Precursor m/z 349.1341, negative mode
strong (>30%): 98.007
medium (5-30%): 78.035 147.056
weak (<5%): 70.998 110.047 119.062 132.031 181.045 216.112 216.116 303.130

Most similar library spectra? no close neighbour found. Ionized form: [M+HCOO]-. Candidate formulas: C15H20N4OS (+0.4 ppm), C16H26Cl2O (-0.6 ppm), C13H25N2O2PS (-5.1 ppm), C17H18F2N2O (-9.3 ppm); 31 CHNOPSFCl formulas within 10 ppm. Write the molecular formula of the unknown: C15H20N4OS. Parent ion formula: C16H21N4O3S-. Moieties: urea, pyridine, thiazole. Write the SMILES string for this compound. CCC(NC(=O)NC(C)c1ccncc1)c1nc(C)cs1. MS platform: Bruker timsTOF Pro 2. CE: 40 eV. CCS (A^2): 187.7.
